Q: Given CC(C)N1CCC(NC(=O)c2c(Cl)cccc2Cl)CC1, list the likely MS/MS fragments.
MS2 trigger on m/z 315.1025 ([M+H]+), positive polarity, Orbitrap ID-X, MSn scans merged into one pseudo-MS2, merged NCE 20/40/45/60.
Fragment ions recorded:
5-30%: m/z 41.0387; 55.0542; 56.0494; 58.0651; 70.0651; 74.0151; 86.9632; 124.1121; 162.9714; 172.9670; 256.0295
above 30% of base peak: m/z 84.0807; 108.9840; 126.1277; 172.9558; 315.1031
